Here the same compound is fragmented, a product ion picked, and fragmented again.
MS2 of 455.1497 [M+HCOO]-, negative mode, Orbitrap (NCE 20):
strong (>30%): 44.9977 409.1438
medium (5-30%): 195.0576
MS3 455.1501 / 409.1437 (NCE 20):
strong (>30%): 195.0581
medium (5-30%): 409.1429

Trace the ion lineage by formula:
C23H24ClN4O4-, minus CH2O2 gives C22H22ClN4O2-
1. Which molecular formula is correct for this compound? C22H23ClN4O2
2. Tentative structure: Cc1nccn1-c1ncccc1CNC(=O)C1(c2ccccc2Cl)CCOCC1
